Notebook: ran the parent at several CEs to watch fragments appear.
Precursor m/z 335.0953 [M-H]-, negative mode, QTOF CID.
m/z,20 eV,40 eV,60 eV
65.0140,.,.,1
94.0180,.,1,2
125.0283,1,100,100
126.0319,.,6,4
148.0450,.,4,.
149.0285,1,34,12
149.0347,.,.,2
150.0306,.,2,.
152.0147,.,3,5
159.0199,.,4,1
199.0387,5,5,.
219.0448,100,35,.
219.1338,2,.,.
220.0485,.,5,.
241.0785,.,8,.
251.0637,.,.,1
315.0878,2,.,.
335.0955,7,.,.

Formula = C18H13FN4O2
Smiles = N#Cc1cccc(COc2ccc(NC(=O)c3cc[nH]n3)cc2F)c1
